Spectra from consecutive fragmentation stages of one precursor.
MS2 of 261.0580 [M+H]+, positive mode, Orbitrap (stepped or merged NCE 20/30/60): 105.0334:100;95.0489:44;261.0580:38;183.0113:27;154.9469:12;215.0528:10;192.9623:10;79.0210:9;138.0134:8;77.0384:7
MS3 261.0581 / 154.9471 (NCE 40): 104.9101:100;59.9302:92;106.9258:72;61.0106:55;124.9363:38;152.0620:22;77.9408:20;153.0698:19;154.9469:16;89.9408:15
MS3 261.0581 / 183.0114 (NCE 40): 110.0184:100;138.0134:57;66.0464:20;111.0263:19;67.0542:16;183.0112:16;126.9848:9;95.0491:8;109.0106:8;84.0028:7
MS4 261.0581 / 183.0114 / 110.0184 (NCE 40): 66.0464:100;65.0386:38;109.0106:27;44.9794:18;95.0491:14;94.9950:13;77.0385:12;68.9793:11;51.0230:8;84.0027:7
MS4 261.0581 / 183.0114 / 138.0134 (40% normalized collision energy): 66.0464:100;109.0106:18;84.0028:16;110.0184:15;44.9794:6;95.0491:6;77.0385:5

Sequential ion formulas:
C14H13O3S+, minus C6H6 gives C8H7O3S+, minus C2HO3 gives C6H6S+
C14H13O3S+, minus C6H6 gives C8H7O3S+, minus CHO2 gives C7H6OS+
1. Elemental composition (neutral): C14H12O3S
2. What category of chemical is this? Carbonyl compounds
3. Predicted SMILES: CC(C(=O)O)c1ccc(C(=O)c2ccccc2)s1
4. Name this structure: tiaprofenic acid
